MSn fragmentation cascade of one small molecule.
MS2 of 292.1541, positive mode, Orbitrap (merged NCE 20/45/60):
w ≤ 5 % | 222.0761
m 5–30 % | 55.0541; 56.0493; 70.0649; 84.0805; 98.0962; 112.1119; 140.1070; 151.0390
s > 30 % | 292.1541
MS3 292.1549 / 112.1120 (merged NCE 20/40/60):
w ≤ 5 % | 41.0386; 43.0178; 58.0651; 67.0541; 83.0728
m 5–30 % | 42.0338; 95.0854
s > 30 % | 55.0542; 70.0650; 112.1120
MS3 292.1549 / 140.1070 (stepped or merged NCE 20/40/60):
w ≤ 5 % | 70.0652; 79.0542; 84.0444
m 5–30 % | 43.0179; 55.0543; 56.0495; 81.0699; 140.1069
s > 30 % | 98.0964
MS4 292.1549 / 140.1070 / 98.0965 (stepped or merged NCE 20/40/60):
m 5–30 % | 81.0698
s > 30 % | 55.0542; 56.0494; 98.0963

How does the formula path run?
C16H22NO4+, minus C9H8O4 gives C7H14N+
C16H22NO4+, minus C8H8O3 gives C8H14NO+, minus C2H2O gives C6H12N+
So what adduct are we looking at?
[M+H]+
What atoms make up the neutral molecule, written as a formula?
C16H21NO4
Give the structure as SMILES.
N1(C(=O)COc2ccc(C(=O)O)cc2)C(C)CCCC1C
